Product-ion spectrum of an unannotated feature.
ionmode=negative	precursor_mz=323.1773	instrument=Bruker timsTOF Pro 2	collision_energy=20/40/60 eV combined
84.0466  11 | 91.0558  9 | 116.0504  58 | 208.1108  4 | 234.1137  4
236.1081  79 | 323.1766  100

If [M-H]- is correct, the neutral compound is 323.1773 + 1.0073 = 324.1846 Da.
Elemental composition C20H24N2O2 (+2.5 ppm, RDBE 10), picked from 27 formulas within 10 ppm.
Explaining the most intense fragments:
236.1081 C16H14NO-, loss of C4H9NO
208.1108 C15H14N-, loss of C5H9NO2
116.0504 C8H6N-, loss of C12H17NO2
91.0558 C7H7-, loss of C13H16N2O2
84.0466 C4H6NO-, loss of C16H17NO
So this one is N-[bis(3-methylphenyl)methyl]-2-(hydroxymethyl)azetidine-1-carboxamide, C20H24N2O2, with SMILES c1(C)cccc(C(NC(=O)N2CCC2CO)c2cccc(C)c2)c1.
